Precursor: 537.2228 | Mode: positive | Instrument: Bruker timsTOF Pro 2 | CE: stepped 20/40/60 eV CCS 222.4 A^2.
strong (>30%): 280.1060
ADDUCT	[2M+Na]+
NEUTRAL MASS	257.1164
FORMULA	C14H15N3O2
FRAGMENTS	280.1060 C14H15N3NaO2+
